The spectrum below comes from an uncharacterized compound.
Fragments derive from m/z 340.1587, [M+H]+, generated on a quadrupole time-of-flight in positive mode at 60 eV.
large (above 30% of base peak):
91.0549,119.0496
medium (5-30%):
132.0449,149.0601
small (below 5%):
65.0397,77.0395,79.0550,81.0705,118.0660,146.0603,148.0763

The [M+H]+ assignment implies a neutral mass of 340.1587 - 1.0073 = 339.1514 Da.
Even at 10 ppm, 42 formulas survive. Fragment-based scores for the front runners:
C15H19F2N5O2 +2.2 ppm, 100%
C17H25NO4S +2.9 ppm, 100%
C18H18FN5O +5.6 ppm, 100%
C14H21N5O5 -8.4 ppm, 100%
Fragment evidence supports C17H25NO4S and C14H21N5O5 equally; accepted formula C17H25NO4S at +2.9 ppm with RDBE 6.
How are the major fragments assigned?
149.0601 C9H9O2+, loss of C8H17NO2S
146.0603 C9H8NO+, loss of C8H18O3S
132.0449 C8H6NO+, loss of C9H20O3S
119.0496 C8H7O+, loss of C9H19NO3S
91.0549 C7H7+, loss of C10H19NO4S; benzyl/tropylium
Substructures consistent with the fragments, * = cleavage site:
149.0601 *Cc1ccccc1C(=O)OC
146.0603 *C(=O)c1ccccc1CN(*)C
119.0496 *Cc1ccccc1C(*)=O
91.0549 *Cc1ccccc1*
Compound: COC(=O)c1ccccc1CN(C)C1CCCCC1S(C)(=O)=O; Formula: C17H25NO4S
The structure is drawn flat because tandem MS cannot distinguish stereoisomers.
